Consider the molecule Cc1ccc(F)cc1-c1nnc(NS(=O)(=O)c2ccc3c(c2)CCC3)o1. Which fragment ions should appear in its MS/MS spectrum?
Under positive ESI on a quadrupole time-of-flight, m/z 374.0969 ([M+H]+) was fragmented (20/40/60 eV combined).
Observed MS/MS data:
# Major (30-100%)
117.070 [C9H9+], 115.055 [C9H7+], 374.097 [C18H17FN3O3S+], 181.032 [C9H9O2S+]
# Moderate (5-30%)
91.055 [C7H7+], 145.076
# Minor (0-5%)
135.081
